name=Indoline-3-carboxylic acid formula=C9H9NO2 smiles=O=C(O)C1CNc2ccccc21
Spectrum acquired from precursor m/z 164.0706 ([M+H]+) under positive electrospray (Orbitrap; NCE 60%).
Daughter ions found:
65.0383:5 91.0539:100 117.0570:10 118.0648:70
